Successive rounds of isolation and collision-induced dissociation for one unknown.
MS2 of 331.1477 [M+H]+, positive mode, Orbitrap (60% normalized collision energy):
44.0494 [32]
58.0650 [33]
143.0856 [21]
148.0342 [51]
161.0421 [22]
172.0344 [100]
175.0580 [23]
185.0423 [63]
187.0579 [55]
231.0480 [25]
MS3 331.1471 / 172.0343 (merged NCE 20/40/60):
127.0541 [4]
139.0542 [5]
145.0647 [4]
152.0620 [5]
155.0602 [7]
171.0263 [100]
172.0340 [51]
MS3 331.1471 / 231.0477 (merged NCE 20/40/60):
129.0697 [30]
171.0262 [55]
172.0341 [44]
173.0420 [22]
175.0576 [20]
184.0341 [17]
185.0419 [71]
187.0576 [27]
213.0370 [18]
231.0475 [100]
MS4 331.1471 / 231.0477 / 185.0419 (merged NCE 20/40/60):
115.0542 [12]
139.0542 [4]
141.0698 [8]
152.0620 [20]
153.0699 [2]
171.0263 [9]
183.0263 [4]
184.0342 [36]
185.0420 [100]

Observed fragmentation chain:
C18H23N2O2S+, minus C5H12N2 gives C13H11O2S+, minus CH2O2 gives C12H9S+
1. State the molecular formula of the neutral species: C18H22N2O2S
2. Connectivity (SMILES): CCOC(=O)C(C#N)(CCN(C)C)c1csc2ccc(C)cc12
